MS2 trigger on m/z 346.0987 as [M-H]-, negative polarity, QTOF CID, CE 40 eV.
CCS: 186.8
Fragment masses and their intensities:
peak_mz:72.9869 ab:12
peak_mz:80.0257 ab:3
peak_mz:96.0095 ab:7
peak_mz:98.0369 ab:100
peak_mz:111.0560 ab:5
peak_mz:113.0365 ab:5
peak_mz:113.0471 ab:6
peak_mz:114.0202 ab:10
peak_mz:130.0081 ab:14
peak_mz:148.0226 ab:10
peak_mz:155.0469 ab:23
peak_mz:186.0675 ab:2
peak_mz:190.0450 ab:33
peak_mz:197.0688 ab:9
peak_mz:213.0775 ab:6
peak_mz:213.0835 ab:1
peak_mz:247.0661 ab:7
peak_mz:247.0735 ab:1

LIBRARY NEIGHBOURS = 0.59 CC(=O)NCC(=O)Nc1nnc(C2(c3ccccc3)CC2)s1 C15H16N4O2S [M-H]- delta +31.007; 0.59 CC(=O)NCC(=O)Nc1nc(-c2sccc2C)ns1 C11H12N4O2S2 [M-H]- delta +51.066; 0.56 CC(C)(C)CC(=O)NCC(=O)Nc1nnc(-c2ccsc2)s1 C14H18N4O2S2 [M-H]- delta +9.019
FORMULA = C15H17N5O3S
FRAGMENTS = 247.0661 C11H11N4OS-; 190.0450 C9H8N3S-; 155.0469 C6H7N2O3-; 130.0081 C3H4N3OS-; 98.0369 C3H4N3O-
SMILES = C(NC(C)=O)C(=O)NCC(=O)Nc1nnc(Cc2ccccc2)s1
